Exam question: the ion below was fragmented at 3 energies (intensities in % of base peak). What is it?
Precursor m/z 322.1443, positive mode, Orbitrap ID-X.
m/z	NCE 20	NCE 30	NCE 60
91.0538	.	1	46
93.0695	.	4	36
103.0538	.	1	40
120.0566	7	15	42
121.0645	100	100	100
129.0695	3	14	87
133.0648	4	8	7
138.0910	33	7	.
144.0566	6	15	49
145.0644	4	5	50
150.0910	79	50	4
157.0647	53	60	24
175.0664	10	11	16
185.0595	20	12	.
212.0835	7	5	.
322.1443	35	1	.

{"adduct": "[M+H]+", "formula": "C20H19NO3", "smiles": "O=C(COc1ccc2ccccc2c1)NCCc1cccc(O)c1"}
